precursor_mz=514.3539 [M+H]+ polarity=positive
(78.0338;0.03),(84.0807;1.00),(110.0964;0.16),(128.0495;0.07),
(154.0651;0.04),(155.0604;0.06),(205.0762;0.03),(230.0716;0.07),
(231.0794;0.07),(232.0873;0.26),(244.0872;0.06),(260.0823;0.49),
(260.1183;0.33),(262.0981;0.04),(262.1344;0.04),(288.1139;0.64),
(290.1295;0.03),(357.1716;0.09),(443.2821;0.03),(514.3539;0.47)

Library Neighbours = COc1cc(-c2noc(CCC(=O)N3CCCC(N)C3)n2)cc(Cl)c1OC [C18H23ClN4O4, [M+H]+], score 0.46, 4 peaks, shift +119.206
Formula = C32H43N5O
Fragments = 357.1716 C22H21N4O+; 288.1139 C18H14N3O+; 260.1183 C17H14N3+; 260.0823 C16H10N3O+; 232.0873 C15H10N3+; 230.0716 C15H8N3+; 110.0964 C7H12N+; 84.0807 C5H10N+
Smiles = CC(C)CCN(CCC(C)C)C(=O)c1ccc2nc(-c3ccc(C#N)cc3)c(CCCN3CCCC3)n2c1
Instrument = Orbitrap ID-X, MSn scans merged into one pseudo-MS2
Collision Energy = stepped or merged NCE 20/40/45/60
